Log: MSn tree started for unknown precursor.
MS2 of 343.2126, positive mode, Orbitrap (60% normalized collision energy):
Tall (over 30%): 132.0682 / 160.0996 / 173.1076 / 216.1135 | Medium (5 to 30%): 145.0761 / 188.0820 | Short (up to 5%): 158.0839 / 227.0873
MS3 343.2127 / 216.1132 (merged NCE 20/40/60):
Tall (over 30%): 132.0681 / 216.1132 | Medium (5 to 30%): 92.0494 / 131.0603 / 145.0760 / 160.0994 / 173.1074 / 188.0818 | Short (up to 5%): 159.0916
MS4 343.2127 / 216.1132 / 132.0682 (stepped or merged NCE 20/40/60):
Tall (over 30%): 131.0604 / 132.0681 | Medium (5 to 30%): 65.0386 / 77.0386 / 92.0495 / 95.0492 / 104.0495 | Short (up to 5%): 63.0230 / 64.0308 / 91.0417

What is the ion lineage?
C19H27N4O2+, minus C7H13NO gives C12H14N3O+, minus C4H6NO gives C8H8N2+
adduct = [M+H]+
formula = C19H26N4O2
smiles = CCn1c(CCNC(=O)N2CCC3(CCO3)CC2)nc2ccccc21
